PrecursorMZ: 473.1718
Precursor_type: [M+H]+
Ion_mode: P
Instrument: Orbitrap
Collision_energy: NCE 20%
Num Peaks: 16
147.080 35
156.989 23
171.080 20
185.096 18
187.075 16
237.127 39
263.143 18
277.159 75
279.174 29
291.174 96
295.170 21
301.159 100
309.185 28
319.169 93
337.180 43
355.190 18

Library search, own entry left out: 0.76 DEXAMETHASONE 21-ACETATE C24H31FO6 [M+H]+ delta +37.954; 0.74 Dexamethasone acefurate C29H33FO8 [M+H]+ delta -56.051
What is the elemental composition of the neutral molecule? C22H30FO8P
Which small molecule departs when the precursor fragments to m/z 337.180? FH6O5P
Write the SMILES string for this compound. CC1CC2C3CCC4=CC(=O)C=CC4(C)C3(F)C(O)CC2(C)C1(O)C(=O)COP(=O)(O)O
